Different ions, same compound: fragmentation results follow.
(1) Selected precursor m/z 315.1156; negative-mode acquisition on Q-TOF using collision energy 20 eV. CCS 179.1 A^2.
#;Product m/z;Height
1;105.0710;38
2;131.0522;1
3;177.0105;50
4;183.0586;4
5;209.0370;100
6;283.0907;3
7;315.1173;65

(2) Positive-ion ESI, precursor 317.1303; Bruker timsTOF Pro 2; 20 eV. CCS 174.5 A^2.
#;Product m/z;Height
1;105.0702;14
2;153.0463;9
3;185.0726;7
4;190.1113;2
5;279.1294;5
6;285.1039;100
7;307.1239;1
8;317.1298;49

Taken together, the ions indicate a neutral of 316.1229 from 315.1156 as [M-H]-; 316.1230 from 317.1303 as [M+H]+.
{"formula": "C17H17FN2O3", "fragments": "from the [M+H]+ precursor, 285.1039 C16H14FN2O2+, 185.0726 C8H10FN2O2+, 153.0463 C7H6FN2O+, 105.0702 C8H9+", "smiles": "COC(=O)Nc1cc(NC(=O)Cc2ccccc2C)ccc1F"}
